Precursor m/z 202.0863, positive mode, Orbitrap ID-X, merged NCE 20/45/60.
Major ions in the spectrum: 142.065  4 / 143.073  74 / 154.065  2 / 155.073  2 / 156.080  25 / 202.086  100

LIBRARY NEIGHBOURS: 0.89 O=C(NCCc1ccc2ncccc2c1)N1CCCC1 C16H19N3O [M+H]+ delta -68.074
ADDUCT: [M+H]+
CANDIDATE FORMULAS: C12H11NO2 (+0.2 ppm), C4H13ClFN5O (-1.2 ppm), C5H11N7S (-3.2 ppm), C7H14F3NS (-4.4 ppm), C7H12ClN5 (+4.5 ppm)
FORMULA: C12H11NO2
FRAGMENTS: 156.080 C11H10N+; 143.073 C10H9N+; 142.065 C10H8N+
RDBE: 8
GROUPS: carboxylic acid, benzene ring, pyridine
SMILES: O=C(O)CCc1ccnc2ccccc12
NAME: 4-quinolinepropanoic acid
